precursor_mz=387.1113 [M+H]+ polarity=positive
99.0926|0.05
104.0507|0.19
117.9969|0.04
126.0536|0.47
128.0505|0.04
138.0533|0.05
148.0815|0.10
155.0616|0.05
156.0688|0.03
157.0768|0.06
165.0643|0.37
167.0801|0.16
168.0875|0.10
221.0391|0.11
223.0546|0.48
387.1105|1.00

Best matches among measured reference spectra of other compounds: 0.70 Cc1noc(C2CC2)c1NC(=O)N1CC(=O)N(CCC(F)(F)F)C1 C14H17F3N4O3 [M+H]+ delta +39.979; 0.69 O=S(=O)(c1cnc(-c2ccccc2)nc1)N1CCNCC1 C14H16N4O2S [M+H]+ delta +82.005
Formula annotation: C16H17F3N4O2S
Proposed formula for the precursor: C16H18F3N4O2S+
Structure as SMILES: O=S(=O)(c1cnc(-c2ccccc2)nc1)N1CCN(CC(F)(F)F)CC1
Instrument: Bruker timsTOF Pro 2
Energy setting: 20/40/60 eV combined
